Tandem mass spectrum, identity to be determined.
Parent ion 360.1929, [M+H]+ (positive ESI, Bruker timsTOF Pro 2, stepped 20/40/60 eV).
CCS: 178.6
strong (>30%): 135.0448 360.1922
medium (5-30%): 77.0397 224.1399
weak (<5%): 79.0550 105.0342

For [M+H]+ the neutral molecule weighs 360.1929 - 1.0073 = 359.1856.
Tolerance 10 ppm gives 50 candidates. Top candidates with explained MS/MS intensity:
C16H26FN3O5 -0.1 ppm, 100%
C12H25N9O2S +1.2 ppm, 100%
C17H30NO5P -1.5 ppm, 100%
C19H25N3O4 +3.1 ppm, 100%
Equal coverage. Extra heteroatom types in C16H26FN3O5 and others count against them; C19H25N3O4 stands (+3.1 ppm, RDBE 9).
Main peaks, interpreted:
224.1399 C11H18N3O2+, loss of C8H8O2
135.0448 C8H7O2+, loss of C11H19N3O2; methylenedioxybenzyl or methoxybenzoyl
105.0342 C7H5O+, loss of C12H21N3O3
77.0397 C6H5+, loss of C13H21N3O4; phenyl
Each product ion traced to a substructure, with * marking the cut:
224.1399 *OCC(O)CN1CCC(c2ccn[nH]2)CC1
135.0448 *Cc1ccc2c(c1)OCO2
Identification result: 1-[(1,3-dioxaindan-5-yl)methoxy]-3-[4-(1H-pyrazol-5-yl)piperidin-1-yl]propan-2-ol (C19H25N3O4) with SMILES OC(COCc1ccc2c(c1)OCO2)CN1CCC(c2ccn[nH]2)CC1.
